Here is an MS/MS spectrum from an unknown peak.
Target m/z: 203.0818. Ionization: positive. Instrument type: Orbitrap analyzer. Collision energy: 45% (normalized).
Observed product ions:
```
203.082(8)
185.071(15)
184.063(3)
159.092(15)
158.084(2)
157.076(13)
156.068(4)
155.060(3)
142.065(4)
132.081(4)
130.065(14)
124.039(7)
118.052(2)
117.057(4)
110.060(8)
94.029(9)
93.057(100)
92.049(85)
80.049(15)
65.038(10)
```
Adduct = [M+H]+
Formula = C11H10N2O2
Smiles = O=C(O)c1cccn1Cc1cccnc1
